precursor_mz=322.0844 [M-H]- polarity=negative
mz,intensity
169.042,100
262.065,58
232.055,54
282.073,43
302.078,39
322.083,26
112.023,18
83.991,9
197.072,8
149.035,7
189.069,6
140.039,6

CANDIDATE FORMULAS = C12H16F3N3O2S (+0.4 ppm), C20H12F3N (-1.6 ppm), C9H18ClN7O2S (-4.5 ppm); 64 CHNOPSFCl formulas within 10 ppm
FORMULA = C12H16F3N3O2S
SMILES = CC(NC(=O)C1COCCN1CC(F)(F)F)c1nccs1
INSTRUMENT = Bruker timsTOF Pro 2
COLLISION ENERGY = 20 eV
CCS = 166.4
